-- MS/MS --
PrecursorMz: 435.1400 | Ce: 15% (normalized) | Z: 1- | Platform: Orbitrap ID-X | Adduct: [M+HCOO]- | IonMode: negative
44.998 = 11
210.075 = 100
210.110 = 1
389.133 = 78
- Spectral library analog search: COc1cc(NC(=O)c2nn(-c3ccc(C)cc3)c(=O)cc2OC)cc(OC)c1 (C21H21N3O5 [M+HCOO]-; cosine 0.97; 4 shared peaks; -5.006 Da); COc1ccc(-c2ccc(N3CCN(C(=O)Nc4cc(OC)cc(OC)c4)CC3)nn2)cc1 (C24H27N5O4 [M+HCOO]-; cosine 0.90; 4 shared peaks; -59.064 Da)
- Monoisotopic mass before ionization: 390.1413
- Best-fit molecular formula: C20H23FN2O3S
- Write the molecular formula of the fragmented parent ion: C21H24FN2O5S-
- Identify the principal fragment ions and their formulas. 389.133 C20H22FN2O3S-
- Which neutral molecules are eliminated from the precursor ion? CH2O2 (formic acid from the adduct) to 389.133
- Give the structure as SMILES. COc1ccc(NC(=O)N2CCSC(c3ccccc3F)CC2)cc1OC
